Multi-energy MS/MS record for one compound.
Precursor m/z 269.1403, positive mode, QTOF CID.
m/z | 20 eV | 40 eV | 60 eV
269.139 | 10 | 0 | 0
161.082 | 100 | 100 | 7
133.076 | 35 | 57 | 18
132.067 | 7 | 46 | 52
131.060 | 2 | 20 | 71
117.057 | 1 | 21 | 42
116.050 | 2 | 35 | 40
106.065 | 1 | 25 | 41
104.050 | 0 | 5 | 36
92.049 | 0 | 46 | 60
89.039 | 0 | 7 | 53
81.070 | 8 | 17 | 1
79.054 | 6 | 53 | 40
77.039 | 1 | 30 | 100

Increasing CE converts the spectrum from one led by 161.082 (C8H9N4+) to one led by 77.039 (C6H5+).
1. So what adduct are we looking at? [M+H]+
2. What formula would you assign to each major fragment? 161.082 C8H9N4+; 117.057 C8H7N+; 116.050 C8H6N+; 106.065 C7H8N+; 104.050 C7H6N+; 92.049 C6H6N+; 89.039 C7H5+; 81.070 C6H9+
3. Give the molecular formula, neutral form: C15H16N4O
4. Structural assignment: C#CCCCCC(=O)Nc1ccccc1-n1ccnn1
5. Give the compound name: N-[2-(1H-1,2,3-triazol-1-yl)phenyl]hept-6-ynamide
